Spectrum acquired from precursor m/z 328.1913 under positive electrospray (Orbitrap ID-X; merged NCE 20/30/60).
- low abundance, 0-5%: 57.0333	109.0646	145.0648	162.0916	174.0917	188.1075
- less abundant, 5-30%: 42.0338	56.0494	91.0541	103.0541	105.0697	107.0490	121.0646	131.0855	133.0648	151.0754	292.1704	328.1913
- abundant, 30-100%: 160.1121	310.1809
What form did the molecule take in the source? [M+H]+. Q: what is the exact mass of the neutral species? 327.1834. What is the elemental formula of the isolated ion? C20H26NO3+. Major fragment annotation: 310.1809 C20H24NO2+; 160.1121 C11H14N+; 105.0697 C8H9+; 56.0494 C3H6N+; 42.0338 C2H4N+. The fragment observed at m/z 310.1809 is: C20H24NO2+. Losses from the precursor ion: H2O (water) to 310.1809. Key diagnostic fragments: 91.0541 = benzyl/tropylium. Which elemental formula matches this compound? C20H25NO3. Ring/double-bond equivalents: 9. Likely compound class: Organoheterocyclic compounds > Piperidines > Phenylpiperidines. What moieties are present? phenol, alcohol, tertiary amine, benzene ring, piperidine. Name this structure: Traxoprodil. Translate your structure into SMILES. CC(C(O)c1ccc(O)cc1)N1CCC(O)(c2ccccc2)CC1.
